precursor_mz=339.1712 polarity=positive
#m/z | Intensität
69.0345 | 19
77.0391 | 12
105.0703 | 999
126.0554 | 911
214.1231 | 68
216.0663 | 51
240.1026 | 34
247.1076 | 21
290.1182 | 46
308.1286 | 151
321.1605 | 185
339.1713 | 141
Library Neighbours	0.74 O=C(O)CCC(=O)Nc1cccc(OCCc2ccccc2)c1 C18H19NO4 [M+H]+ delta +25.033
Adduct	[M+H]+
Candidate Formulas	C13H22N8OS (+0.6 ppm), C17H23FN2O4 (-0.8 ppm), C18H27O4P (-2.3 ppm), C20H22N2O3 (+2.6 ppm), C20H22F4 (-5.4 ppm); 45 CHNOPSFCl formulas within 10 ppm
Formula	C20H22N2O3
Fragments	321.1605 C20H21N2O2+; 308.1286 C19H18NO3+; 290.1182 C19H16NO2+; 240.1026 C15H14NO2+; 216.0663 C12H10NO3+; 214.1231 C14H16NO+; 126.0554 C6H8NO2+; 105.0703 C8H9+
Rdbe	11
Smiles	c1ccc(COc2cccc(NC(=O)C3(C(=O)NC)CC3)c2)cc1C
Instrument	Bruker timsTOF Pro 2
Collision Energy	20 eV
Ccs	187.3
